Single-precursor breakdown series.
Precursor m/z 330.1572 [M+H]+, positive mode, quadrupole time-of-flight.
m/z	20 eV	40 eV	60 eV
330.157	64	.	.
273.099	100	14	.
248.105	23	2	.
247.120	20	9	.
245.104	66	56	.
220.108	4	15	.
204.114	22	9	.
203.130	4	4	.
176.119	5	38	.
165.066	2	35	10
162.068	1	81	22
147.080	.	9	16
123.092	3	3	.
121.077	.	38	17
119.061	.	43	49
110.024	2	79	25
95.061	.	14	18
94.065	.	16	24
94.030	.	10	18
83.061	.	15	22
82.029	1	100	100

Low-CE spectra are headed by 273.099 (C13H13N4O3+); high-CE spectra are headed by 82.029 (C4H4NO+).
What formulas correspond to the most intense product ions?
273.099 C13H13N4O3+, 248.105 C12H14N3O3+, 247.120 C12H15N4O2+, 245.104 C12H13N4O2+, 220.108 C11H14N3O2+, 204.114 C11H14N3O+, 176.119 C10H14N3+, 165.066 C8H9N2O2+
Which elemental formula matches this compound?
C16H19N5O3
Report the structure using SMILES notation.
Cc1cc(C(=O)NC2CC(=O)N(C3CC3)C2c2ccnn2C)on1
